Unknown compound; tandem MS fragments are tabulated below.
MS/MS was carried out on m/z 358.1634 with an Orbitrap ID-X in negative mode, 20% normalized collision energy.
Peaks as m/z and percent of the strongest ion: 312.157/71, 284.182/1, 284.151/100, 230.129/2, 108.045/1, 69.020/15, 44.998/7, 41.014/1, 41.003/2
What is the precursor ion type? [M+HCOO]-
What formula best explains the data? C15H19N7O
Canonical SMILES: CC(C)c1nc2cc(NC(=O)CCn3cnnn3)ccc2n1C
